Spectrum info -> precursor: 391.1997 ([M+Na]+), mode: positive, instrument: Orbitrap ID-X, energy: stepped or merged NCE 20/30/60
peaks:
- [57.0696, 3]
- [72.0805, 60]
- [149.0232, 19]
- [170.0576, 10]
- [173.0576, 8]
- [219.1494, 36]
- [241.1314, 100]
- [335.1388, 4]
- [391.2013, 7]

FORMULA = C22H28N2O3
SMILES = COc1cccc(C(=O)NN(C(=O)c2cc(C)cc(C)c2)C(C)(C)C)c1C
NAME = Methoxyfenozide
